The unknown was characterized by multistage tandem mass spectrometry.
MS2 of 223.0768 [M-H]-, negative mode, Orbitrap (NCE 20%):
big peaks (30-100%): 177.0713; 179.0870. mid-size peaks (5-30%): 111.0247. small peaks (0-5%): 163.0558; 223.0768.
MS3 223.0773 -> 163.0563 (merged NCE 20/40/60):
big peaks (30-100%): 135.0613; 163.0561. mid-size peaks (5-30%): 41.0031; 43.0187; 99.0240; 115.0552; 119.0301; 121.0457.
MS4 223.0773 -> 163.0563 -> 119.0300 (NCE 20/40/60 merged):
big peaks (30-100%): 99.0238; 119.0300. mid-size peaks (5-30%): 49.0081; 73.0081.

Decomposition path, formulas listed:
C12H12FO3- -(C2H4O2)-> C10H8FO- -(C2H4O)-> C8H4F-
1. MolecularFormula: C12H13FO3
2. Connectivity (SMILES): O=C(O)C1(c2cccc(F)c2)CCOCC1
